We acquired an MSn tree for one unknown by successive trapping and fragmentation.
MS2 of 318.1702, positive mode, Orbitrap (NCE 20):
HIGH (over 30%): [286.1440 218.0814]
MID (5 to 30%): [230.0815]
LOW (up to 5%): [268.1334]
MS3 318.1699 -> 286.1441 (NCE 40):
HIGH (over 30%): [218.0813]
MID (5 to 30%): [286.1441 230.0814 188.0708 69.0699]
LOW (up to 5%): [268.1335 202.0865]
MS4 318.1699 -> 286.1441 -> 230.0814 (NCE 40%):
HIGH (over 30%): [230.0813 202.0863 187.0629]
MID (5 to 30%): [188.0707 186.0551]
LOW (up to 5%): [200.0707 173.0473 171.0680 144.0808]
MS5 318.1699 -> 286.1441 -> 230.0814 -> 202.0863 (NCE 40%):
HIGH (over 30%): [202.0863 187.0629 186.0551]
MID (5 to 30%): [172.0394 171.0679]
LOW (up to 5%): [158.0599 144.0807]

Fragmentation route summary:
C18H24NO4+ -(CH4O)-> C17H20NO3+ -(C4H8)-> C13H12NO3+ -(CO)-> C12H12NO2+
ADDUCT: [M+H]+
FORMULA: C18H23NO4
NP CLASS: Alkaloids > Anthranilic acid alkaloids
NAME: Haplophyllidine
SMILES: C1(CC=C(C)C)(OC)c2nc3occc3c(OC)c2CCC1O
